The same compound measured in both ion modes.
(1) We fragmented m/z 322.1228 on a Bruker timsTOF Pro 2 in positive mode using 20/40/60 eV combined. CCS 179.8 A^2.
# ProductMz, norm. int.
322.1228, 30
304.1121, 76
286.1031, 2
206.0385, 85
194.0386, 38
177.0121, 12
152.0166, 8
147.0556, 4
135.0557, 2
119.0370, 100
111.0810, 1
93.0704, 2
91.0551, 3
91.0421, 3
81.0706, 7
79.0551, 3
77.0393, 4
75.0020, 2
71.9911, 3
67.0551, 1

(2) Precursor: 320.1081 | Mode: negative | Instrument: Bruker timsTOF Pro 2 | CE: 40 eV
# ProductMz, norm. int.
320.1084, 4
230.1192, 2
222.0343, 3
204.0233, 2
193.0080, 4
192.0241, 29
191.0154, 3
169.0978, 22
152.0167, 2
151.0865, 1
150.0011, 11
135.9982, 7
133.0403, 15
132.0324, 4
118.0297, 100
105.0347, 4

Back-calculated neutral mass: 321.1155 from 322.1228 as [M+H]+; 321.1154 from 320.1081 as [M-H]-.
Formula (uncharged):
C15H19N3O3S
Assign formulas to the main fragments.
from the [M+H]+ precursor, 304.1121 C15H18N3O2S+, 206.0385 C9H8N3OS+, 194.0386 C8H8N3OS+, 177.0121 C8H5N2OS+, 81.0706 C6H9+
Identify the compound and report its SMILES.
C1COCCC1(O)CCNc1nnc(-c2ccc(O)cc2)s1
